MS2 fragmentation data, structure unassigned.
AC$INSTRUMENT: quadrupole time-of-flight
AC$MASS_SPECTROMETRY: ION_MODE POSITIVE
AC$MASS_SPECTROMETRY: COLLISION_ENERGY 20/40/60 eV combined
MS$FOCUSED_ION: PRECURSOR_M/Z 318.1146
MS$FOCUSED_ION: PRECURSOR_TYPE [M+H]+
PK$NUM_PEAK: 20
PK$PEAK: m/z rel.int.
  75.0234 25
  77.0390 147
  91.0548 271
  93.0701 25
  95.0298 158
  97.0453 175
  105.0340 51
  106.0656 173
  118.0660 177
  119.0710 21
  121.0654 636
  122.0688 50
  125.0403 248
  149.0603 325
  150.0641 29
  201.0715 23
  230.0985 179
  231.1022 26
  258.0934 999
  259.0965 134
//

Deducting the [M+H]+ adduct from the precursor gives 318.1146 - 1.0073 = 317.1073 Da.
Mass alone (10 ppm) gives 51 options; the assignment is C17H16FNO4, error +3.1 ppm, RDBE 10.
Working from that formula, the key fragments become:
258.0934 C15H13FNO2+, loss of C2H4O2
230.0985 C14H13FNO+, loss of C3H4O3
125.0403 C7H6FO+, loss of C10H11NO3
121.0654 C8H9O+, loss of C9H8FNO3
106.0656 C7H8N+, loss of C10H9FO4
97.0453 C6H6F+, loss of C11H11NO4
91.0548 C7H7+, loss of C10H10FNO4; benzyl/tropylium
Formula C17H16FNO4 - structure COC(=O)C(NC(=O)COc1ccccc1F)c1ccccc1.
